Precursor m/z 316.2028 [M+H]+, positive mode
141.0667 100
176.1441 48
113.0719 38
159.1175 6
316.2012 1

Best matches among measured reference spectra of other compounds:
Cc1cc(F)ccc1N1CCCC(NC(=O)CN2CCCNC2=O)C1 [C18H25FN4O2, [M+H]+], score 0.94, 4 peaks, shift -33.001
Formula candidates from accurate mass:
C10H27ClFN7O (+1.8 ppm), C16H30NO3P (-2.6 ppm), C18H25N3O2 (+2.7 ppm), C17H30ClNO2 (-3.1 ppm), C15H29N3O2S (-8.0 ppm); 18 CHNOPSFCl formulas within 10 ppm
Which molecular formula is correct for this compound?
C18H25N3O2
Give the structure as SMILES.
c12cc(C)ccc1CC(C)(C)N(C(=O)CN1CCCNC1=O)C2
Instrument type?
Bruker timsTOF Pro 2
Collision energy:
20 eV
Collision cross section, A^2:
269.3
